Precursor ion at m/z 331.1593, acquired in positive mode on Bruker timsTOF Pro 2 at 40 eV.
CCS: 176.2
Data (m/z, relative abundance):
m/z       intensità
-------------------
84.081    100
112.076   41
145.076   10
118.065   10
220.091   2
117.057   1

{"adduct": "[M+H]+", "formula": "C17H22N4OS", "smiles": "CCn1c(SCN2CCCCC2=O)nnc1-c1ccccc1C"}
